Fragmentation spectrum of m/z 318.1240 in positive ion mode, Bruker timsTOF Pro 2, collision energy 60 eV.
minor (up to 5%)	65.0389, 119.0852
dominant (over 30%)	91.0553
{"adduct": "[M+H-H2O]+", "formula": "C19H17N3O3", "smiles": "c1ccc(CNC(=O)c2ccccc2NC(=O)c2cc(C)no2)cc1"}
